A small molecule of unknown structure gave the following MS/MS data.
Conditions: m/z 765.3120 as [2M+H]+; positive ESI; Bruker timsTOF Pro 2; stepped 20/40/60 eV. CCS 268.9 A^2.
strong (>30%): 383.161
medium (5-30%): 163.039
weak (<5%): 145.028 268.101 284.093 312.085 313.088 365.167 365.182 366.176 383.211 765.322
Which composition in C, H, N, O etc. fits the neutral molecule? C21H22N2O5. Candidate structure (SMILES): COc1ccc(C(=O)N2CCCC2)cc1NC(=O)c1cccc(CC(=O)O)c1.
